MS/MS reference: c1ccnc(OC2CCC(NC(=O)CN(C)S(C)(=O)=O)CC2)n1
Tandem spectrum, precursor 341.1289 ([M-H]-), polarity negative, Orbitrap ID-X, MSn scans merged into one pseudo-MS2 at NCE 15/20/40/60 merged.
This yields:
s (over 30%) | 41.998, 95.025
m (5 to 30%) | 50.003, 68.014, 78.985
w (up to 5%) | 44.014, 63.962, 65.014, 149.009, 341.130
